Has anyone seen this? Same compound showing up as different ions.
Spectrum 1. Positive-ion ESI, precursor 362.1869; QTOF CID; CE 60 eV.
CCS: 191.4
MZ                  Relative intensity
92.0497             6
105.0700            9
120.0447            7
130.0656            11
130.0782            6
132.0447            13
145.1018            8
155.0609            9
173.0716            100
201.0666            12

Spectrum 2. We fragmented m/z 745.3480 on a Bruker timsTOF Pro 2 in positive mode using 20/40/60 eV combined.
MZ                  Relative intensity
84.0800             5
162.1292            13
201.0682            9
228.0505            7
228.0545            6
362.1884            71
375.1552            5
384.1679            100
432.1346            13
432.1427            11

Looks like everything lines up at 361.1796 from 362.1869 as [M+H]+; 361.1794 from 745.3480 as [2M+Na]+ neutral.
- Empirical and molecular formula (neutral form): C22H23N3O2
- Peak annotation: from the [M+H]+ precursor, 201.0666 C11H9N2O2+, 173.0716 C10H9N2O+, 155.0609 C10H7N2+, 130.0656 C9H8N+, 105.0700 C8H9+
- Molecular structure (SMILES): c1(C2CCCN2C(=O)CCc2nc3ccccc3c(=O)[nH]2)ccc(C)cc1
